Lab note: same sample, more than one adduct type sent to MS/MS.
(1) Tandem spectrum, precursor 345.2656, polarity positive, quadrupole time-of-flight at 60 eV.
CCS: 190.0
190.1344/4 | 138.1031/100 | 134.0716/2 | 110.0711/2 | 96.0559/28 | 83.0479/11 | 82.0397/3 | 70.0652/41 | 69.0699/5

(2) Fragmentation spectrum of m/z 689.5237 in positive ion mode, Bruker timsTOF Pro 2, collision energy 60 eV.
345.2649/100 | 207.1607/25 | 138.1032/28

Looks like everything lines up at 344.2583 from 345.2656 as [M+H]+; 344.2582 from 689.5237 as [2M+H]+ neutral.
Question: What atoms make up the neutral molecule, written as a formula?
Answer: C20H32N4O
Question: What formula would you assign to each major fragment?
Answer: from the [M+H]+ precursor, 138.1031 C7H12N3+; 96.0559 C4H6N3+; 83.0479 C5H7O+; 70.0652 C4H8N+; 69.0699 C5H9+
Question: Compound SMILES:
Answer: O=C(CC1CCCCCC1)N1CCCC1c1nnc2n1CCCCC2
